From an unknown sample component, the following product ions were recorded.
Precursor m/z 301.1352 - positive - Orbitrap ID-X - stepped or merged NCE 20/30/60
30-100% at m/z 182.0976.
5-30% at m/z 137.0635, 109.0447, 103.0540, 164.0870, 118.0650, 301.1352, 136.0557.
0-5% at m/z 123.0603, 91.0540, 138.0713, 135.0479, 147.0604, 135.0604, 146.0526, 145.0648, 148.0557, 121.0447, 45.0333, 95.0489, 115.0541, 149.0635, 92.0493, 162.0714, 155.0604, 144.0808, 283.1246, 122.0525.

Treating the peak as [M+H]+ leaves a neutral of 301.1352 - 1.0073 = 300.1279 Da.
formula_candidates=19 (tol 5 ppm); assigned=C17H17FN2O2; error=+1.7 ppm; rdbe=10
Annotated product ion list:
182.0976 C10H13FNO+, loss of C7H5NO
164.0870 C10H11FN+, loss of C7H7NO2
137.0635 C8H8FN+, loss of C9H10NO2
109.0447 C7H6F+, loss of C10H12N2O2; fluorobenzyl
103.0540 C8H7+, loss of C9H11FN2O2
Cleaved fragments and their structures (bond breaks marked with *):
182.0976 *N1CCOC(c2ccc(F)cc2)C1
109.0447 *C(*)c1ccc(F)cc1
We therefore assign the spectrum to O=C(Nc1ccccc1)N1CCOC(c2ccc(F)cc2)C1, a compound of formula C17H17FN2O2.
